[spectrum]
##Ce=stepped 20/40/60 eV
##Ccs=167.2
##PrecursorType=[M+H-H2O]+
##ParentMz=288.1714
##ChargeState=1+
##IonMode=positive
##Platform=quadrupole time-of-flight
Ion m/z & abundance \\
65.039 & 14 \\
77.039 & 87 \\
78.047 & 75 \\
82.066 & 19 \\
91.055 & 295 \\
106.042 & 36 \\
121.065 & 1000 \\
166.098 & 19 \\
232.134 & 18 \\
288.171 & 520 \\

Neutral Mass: 305.1739
Precursor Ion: C16H22N3O2+
Fragments: 121.065 C8H9O+; 91.055 C7H7+; 78.047 C6H6+; 77.039 C6H5+
Diagnostic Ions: 91.055 = benzyl/tropylium; 77.039 = phenyl
Formula: C16H23N3O3
Rdbe: 7
Groups: amide, secondary amine, benzene ring, morpholine
Smiles: CNC(=O)c1cccc(CCNC(=O)C2NCCOC2C)c1
